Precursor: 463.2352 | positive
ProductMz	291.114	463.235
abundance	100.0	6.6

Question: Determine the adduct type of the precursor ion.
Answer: [M+H]+
Question: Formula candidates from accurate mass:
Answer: C26H30N4O4 (+2.6 ppm), C19H39FO9S (-4.2 ppm), C15H34Cl2F2N10 (-7.3 ppm), C20H35ClN4O6 (+7.4 ppm), C20H34F4O7 (+8.3 ppm); 172 CHNOPSFCl formulas within 10 ppm
Question: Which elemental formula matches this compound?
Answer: C26H30N4O4
Question: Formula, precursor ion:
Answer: C26H31N4O4+
Question: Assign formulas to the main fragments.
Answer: 291.114 C18H15N2O2+
Question: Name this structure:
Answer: ethyl 4-[1-benzyl-3-(4-methoxyphenyl)-1H-pyrazole-4-amido]piperidine-1-carboxylate
Question: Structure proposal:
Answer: c1cc(OC)ccc1-c1nn(Cc2ccccc2)cc1C(=O)NC1CCN(C(=O)OCC)CC1
Question: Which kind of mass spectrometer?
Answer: Bruker timsTOF Pro 2
Question: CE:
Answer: 20 eV
Question: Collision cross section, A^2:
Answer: 213.9
